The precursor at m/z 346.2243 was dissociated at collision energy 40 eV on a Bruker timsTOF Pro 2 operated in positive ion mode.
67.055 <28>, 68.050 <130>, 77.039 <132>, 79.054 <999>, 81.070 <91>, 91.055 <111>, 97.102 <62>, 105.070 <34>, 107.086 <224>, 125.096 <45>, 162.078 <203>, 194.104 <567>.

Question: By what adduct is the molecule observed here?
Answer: [M+H]+
Question: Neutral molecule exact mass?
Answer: 345.2165
Question: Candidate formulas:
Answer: C18H27N5O2 (+1.6 ppm), C18H35NOS2 (+2.9 ppm), C17H32ClN3O2 (-3.7 ppm); 19 CHNOPSFCl formulas within 10 ppm
Question: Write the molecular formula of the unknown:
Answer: C18H27N5O2
Question: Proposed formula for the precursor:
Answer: C18H28N5O2+
Question: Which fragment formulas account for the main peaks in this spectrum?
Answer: 194.104 C8H12N5O+, 162.078 C7H8N5+, 107.086 C8H11+, 79.054 C6H7+, 77.039 C6H5+
Question: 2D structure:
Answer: CCOC1CC(N(C)c2cc(COC)nc3ncnn23)C12CCCC2
